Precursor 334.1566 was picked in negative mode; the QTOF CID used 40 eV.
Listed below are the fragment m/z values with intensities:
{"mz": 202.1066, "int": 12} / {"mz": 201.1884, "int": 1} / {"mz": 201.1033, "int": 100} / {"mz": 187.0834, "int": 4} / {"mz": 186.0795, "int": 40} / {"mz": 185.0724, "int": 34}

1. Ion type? [M-H]-
2. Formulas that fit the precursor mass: C20H21N3O2 (+1.5 ppm), C15H21F4N3O (+5.4 ppm), C15H27FNO4P (-6.9 ppm), C15H19F2N7 (-9.3 ppm); 36 CHNOPSFCl formulas within 10 ppm
3. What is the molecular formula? C20H21N3O2
4. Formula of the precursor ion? C20H20N3O2-
5. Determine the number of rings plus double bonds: 12
6. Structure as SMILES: CC(C)c1ccc2nc(CC(=O)NCc3ccccc3)[nH]c(=O)c2c1
